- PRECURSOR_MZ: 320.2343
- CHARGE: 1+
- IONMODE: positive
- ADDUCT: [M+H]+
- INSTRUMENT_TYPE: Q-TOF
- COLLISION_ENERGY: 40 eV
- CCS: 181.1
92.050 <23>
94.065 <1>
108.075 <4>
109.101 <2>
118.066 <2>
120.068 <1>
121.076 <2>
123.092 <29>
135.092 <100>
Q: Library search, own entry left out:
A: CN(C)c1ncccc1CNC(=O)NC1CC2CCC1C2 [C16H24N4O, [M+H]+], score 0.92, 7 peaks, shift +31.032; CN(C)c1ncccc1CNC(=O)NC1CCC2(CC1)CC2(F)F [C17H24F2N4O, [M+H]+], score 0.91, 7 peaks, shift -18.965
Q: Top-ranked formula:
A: C18H29N3O2
Q: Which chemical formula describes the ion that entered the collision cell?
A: C18H30N3O2+
Q: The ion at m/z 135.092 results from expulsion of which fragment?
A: C10H19NO2
Q: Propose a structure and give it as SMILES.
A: CC(C)C1CC(CC(=O)NCc2cccnc2N(C)C)CCO1
